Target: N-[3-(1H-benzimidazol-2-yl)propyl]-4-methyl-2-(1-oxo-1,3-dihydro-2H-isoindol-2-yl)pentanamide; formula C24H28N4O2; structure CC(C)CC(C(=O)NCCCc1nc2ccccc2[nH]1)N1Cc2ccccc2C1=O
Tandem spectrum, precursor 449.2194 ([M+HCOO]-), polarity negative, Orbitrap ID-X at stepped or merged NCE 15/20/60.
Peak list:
large (over 30%): [174.102, 403.212 [C24H27N4O2-]]
medium (5 to 30%): [41.998 [CNO-]]
small (up to 5%): [130.052, 132.044, 157.076]
